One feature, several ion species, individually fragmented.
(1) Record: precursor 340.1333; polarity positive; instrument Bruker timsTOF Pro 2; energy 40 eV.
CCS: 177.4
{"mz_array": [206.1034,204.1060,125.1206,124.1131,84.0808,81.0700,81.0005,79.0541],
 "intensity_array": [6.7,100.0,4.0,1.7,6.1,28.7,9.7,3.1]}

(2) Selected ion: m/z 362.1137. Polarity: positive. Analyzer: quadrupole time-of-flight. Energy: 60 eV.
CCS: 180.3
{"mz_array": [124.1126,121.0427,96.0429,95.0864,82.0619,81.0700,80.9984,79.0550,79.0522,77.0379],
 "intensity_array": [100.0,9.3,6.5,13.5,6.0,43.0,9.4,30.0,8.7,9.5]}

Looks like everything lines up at 339.1260 from 340.1333 as [M+H]+; 339.1245 from 362.1137 as [M+Na]+ neutral.
Neutral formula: C15H21N3O4S. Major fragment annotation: from the [M+H]+ precursor, 204.1060 C9H18NO2S+; 125.1206 C8H15N+; 84.0808 C5H10N+; 81.0700 C6H9+; 81.0005 CH5O2S+. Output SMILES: CN(Cc1nc(-c2ccoc2)no1)C1CCCCC1S(C)(=O)=O.
